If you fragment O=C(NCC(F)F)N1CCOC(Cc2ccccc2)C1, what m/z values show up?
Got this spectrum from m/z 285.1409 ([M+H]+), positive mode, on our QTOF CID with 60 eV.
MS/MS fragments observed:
# mass	RelativeIntensity
91.0547	100.0
115.0547	19.1
117.0705	6.5
